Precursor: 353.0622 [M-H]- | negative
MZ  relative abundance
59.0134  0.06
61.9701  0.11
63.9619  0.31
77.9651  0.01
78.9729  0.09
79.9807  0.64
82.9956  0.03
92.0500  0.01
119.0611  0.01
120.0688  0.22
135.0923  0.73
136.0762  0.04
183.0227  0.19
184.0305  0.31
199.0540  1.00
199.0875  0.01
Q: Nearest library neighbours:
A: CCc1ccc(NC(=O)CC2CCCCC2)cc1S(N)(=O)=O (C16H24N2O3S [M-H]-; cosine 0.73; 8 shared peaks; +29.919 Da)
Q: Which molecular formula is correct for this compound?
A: C15H18N2O4S2
Q: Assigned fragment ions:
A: 199.0540 C8H11N2O2S-; 184.0305 C7H8N2O2S-; 183.0227 C7H7N2O2S-; 79.9807 H2NO2S-; 78.9729 HNO2S-; 63.9619 O2S-; 61.9701 NOS-; 59.0134 C2H3O2-
Q: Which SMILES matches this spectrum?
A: CN(C)c1cccc(S(=O)(=O)NC(CC(=O)O)c2cccs2)c1
Q: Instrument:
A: Orbitrap ID-X
Q: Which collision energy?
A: NCE 60%
